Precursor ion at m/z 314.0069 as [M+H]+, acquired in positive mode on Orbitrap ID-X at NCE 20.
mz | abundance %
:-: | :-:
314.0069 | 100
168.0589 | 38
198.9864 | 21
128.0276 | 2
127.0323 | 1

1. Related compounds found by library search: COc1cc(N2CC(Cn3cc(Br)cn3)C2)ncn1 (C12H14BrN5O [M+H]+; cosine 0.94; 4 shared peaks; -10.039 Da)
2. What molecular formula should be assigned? C10H12BrN5S
3. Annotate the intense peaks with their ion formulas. 198.9864 C7H8BrN2+, 168.0589 C7H10N3S+
4. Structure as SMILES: n1(CC2CN(c3nnc(C)s3)C2)cc(Br)cn1
5. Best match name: 2-{3-[(4-bromo-1H-pyrazol-1-yl)methyl]azetidin-1-yl}-5-methyl-1,3,4-thiadiazole
